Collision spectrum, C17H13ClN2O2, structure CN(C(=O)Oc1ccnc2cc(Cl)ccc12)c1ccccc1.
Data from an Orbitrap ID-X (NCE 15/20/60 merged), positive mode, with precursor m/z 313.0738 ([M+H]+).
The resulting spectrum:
65.0383 / 2.4
77.0383 / 8.2 C6H5+
79.0539 / 6.0 C6H7+
95.0489 / 9.9
105.0444 / 2.8
106.0648 / 60.5 C7H8N+
134.0597 / 100.0 C8H8NO+
313.0741 / 12.6 C17H14ClN2O2+
